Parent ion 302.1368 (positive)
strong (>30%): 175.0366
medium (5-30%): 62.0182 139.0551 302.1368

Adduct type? [M+H]+. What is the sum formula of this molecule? C15H18F3NO2. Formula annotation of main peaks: 175.0366 C8H6F3O+, 139.0551 C8H8FO+. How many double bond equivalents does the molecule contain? 6. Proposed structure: OC1CC2CCC(C1)N2Cc1ccc(OC(F)(F)F)cc1. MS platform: Orbitrap ID-X. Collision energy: NCE 45%.
